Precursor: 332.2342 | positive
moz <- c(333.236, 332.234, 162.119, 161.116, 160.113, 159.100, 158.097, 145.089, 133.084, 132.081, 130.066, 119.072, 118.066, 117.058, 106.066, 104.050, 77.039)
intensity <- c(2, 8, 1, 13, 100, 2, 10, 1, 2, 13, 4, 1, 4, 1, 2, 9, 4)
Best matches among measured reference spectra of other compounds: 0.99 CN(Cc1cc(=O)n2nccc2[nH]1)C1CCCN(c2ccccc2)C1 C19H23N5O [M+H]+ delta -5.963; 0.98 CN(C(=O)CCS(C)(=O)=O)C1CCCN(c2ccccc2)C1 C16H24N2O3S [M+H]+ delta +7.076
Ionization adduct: [M+H]+
What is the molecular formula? C19H29N3O2
Formula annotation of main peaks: 160.113 C11H14N+, 158.097 C11H12N+, 132.081 C9H10N+
Any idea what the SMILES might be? CN(CC(O)CN1CCCC1=O)C1CCCN(c2ccccc2)C1
Instrument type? Bruker timsTOF Pro 2
Collision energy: 20/40/60 eV combined
CCS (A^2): 178.2
